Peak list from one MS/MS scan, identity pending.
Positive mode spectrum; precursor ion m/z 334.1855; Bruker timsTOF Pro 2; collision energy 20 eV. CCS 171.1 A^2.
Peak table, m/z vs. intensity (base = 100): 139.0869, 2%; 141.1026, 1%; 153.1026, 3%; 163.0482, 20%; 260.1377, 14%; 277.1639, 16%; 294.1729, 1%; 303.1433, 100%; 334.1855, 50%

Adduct [M+H]+ -> M = 334.1855 - 1.0073 = 333.1782 Da
Of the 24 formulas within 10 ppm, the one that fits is C14H22F3N5O (+1.7 ppm, RDBE 5).
Can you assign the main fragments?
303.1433 C13H18F3N4O+, loss of methylamine (CH5N)
277.1639 C12H20F3N4+, loss of C2H3NO
260.1377 C12H17F3N3+, loss of C2H6N2O
163.0482 C6H6F3N2+, loss of C8H17N3O
153.1026 C8H13N2O+, loss of C6H10F3N3
Annotation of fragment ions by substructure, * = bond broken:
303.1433 *C(=O)NCC1CCCCN1Cc1cc(C(F)(F)F)nn1C
277.1639 *NCC1CCCCN1Cc1cc(C(F)(F)F)nn1C
260.1377 *CC1CCCCN1Cc1cc(C(F)(F)F)nn1C
163.0482 *Cc1cc(C(F)(F)F)nn1C
Identity: 3-methyl-1-[(1-{[1-methyl-3-(trifluoromethyl)-1H-pyrazol-5-yl]methyl}piperidin-2-yl)methyl]urea, C14H22F3N5O, structure CNC(=O)NCC1CCCCN1Cc1cc(C(F)(F)F)nn1C.
